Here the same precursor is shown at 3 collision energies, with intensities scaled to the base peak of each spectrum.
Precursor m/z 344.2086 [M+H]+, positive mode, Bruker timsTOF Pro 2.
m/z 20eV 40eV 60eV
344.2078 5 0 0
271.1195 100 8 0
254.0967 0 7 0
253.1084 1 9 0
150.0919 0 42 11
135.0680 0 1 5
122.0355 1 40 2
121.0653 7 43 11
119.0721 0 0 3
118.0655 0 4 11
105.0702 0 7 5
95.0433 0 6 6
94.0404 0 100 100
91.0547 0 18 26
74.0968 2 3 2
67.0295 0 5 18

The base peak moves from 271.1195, C14H15N4O2+, at the lowest energy to 94.0404, C4H4N3+, at the highest.
Exercise: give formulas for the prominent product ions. 271.1195 C14H15N4O2+, 150.0919 C9H12NO+, 122.0355 C5H4N3O+, 121.0653 C8H9O+, 118.0655 C8H8N+, 94.0404 C4H4N3+, 91.0547 C7H7+
Which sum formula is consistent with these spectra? C18H25N5O2
Which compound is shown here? 3-amino-N-[2-(diethylamino)-2-(3-methoxyphenyl)ethyl]pyrazine-2-carboxamide
SMILES: CCN(CC)C(CNC(=O)c1nccnc1N)c1cccc(OC)c1
